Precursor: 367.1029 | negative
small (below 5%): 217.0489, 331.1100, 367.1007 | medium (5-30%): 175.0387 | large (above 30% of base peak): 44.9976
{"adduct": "[M+HCOO]-", "neutral_mass": "322.1053", "formula": "C16H18O7", "class": "Phenylpropanoids and polyketides > Coumarins and derivatives > Coumarin glycosides", "smiles": "Cc1cc(=O)oc2cc(OC3OC(C)C(O)C(O)C3O)ccc12", "name": "4-Methylumbelliferyl-alpha-L-rhamnopyranoside", "instrument": "Orbitrap ID-X", "collision_energy": "15% (normalized)"}
